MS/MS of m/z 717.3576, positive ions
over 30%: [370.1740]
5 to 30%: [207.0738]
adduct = [2M+Na]+
formula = C18H25N3O4
precursor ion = C36H50N6NaO8+
groups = methoxy, urea, carbamate, benzene ring, piperidine
smiles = COC(=O)N1CCC(NC(=O)N2CCc3ccc(OC)cc3C2)CC1
name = methyl 4-[(7-methoxy-1,2,3,4-tetrahydroisoquinoline-2-carbonyl)amino]piperidine-1-carboxylate
instrument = Bruker timsTOF Pro 2
collision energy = 60 eV
ccs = 253.2
